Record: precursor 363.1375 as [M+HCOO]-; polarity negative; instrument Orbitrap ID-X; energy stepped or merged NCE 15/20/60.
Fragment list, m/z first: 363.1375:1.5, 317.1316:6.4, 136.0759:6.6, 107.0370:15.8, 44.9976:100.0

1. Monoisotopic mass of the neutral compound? 318.1402
2. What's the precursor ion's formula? C18H23N2O4S-
3. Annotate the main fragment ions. 317.1316 C17H21N2O2S-; 136.0759 C8H10NO-; 107.0370 C6H5NO-
4. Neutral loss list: CH2O2 (formic acid from the adduct) to 317.1316
5. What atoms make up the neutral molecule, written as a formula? C17H22N2O2S
6. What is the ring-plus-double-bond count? 8
7. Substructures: urea, benzene ring, thiophene
8. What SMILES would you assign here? CCOc1ccc(NC(=O)NCC(C)(C)c2ccsc2)cc1
